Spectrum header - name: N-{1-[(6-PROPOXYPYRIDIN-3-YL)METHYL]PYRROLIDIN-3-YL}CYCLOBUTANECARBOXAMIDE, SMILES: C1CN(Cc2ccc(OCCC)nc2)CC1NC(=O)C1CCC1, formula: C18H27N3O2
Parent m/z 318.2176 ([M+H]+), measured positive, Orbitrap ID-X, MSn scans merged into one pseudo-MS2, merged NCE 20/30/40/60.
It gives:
strong (>30%): 53.0385 80.0493 108.0442
medium (5-30%): 51.0229 150.0913 318.2177
weak (<5%): 41.0386 43.0542 79.0177
